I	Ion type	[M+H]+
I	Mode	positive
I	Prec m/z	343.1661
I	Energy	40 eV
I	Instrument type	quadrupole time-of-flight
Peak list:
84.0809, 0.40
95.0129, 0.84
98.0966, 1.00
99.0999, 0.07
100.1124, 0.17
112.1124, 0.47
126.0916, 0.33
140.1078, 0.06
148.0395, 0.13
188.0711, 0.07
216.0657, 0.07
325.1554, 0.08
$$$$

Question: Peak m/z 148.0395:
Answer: C8H6NO2+
Question: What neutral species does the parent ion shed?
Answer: H2O (water) to 325.1554
Question: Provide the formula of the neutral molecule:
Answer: C19H22N2O4
Question: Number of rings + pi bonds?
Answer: 10
Question: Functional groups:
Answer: amide; benzene ring; furan
Question: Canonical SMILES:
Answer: O=C(Nc1cccc(OCC(=O)N2CCCCCC2)c1)c1ccco1
